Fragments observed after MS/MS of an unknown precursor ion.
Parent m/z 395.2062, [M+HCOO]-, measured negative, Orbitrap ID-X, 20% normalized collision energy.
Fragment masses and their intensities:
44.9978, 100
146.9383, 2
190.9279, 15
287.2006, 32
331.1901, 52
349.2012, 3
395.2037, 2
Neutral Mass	350.2093
Precursor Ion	C21H31O7-
Fragments	331.1901 C20H27O4-; 287.2006 C19H27O2-; 44.9978 CHO2-
Formula	C20H30O5
Rdbe	6
Class	Gamma butyrolactones
Np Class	Terpenoids / Diterpenoids
Groups	lactone; alcohol
Smiles	C1(CC=C2C(=O)OCC2O)C(=C)CCC2C(C)(CO)C(O)CCC12C
Name	Andrographolide
